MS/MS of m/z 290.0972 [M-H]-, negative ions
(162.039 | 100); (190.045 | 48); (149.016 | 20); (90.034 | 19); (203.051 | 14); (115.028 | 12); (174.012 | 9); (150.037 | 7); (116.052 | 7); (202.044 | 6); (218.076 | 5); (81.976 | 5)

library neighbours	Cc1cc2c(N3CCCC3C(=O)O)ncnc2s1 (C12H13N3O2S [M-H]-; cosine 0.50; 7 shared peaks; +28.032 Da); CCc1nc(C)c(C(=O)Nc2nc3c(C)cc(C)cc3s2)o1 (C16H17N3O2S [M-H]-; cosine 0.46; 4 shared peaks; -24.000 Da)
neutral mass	291.1041
formula	C14H17N3O2S
smiles	Cc1nc(NC(C)C(=O)O)c2c3c(sc2n1)CCCC3
instrument	Bruker timsTOF Pro 2
collision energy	60 eV
ccs	174.1
